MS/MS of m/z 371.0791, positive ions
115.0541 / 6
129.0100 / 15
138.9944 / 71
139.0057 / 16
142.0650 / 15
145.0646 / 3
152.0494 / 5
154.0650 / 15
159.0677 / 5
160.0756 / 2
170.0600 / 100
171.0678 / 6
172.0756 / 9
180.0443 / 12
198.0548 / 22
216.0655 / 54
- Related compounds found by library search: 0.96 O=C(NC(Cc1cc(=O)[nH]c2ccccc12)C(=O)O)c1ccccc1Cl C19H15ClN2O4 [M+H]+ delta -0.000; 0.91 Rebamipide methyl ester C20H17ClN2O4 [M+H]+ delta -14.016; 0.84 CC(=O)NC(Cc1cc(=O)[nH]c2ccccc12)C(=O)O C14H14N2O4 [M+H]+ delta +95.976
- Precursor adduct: [M+H]+
- Formula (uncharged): C19H15ClN2O4
- Formula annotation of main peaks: 216.0655 C12H10NO3+; 198.0548 C12H8NO2+; 170.0600 C11H8NO+; 142.0650 C10H8N+; 138.9944 C7H4ClO+
- rdbe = 13
- How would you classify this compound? Benzoic acids and derivatives
- Annotation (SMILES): O=C(NC(Cc1cc(=O)[nH]c2ccccc12)C(=O)O)c1ccc(Cl)cc1
- Name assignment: rebamipide
- Instrument: Orbitrap ID-X
- CE: NCE 60
